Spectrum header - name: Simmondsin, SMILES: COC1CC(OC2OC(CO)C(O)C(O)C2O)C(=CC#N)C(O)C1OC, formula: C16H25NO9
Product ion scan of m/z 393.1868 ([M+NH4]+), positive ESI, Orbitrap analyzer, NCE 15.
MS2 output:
mz,intensity
61.0281,36
104.0491,131
150.0546,61
164.0704,256
196.0968,154
214.1075,999
358.1506,28
376.1610,294
